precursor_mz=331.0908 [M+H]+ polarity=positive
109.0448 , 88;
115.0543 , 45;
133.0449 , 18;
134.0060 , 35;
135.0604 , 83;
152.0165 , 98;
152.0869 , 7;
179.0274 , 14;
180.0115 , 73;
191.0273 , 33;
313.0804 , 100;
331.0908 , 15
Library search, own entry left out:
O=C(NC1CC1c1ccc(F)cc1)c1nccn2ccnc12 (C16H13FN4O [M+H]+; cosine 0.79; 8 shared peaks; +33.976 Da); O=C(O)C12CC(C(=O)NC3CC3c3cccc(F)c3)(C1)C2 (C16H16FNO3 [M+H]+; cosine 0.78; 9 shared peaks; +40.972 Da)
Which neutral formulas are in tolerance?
C17H15FN2O2S (-0.9 ppm), C8H17F2N6O2PS (-1.3 ppm), C11H15ClN6O4 (-2.4 ppm), C12H15F5N2OS (+3.0 ppm), C10H18ClF2N4O2P (+3.4 ppm); 43 CHNOPSFCl formulas within 5 ppm
Neutral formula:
C17H15FN2O2S
Best-matching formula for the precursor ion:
C17H16FN2O2S+
Output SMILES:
O=C(NCC(CO)c1ccc(F)cc1)c1nsc2ccccc12
MS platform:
Orbitrap ID-X
CE:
stepped or merged NCE 15/20/60
